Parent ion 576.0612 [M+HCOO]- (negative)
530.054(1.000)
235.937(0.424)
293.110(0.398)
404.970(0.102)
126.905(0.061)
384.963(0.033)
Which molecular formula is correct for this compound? C21H21F3IN3O2. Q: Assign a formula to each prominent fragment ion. 530.054 C21H20F3IN3O2-; 235.937 C6H4FIN-; 126.905 I-. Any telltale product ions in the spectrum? 126.905 = iodide. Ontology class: Benzoic acids and derivatives. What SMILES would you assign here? c1(Nc2c(C(=O)N3CC(O)(C4CCCCN4)C3)ccc(F)c2F)ccc(I)cc1F. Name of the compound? Cobimetinib. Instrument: Orbitrap ID-X. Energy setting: NCE 15%.
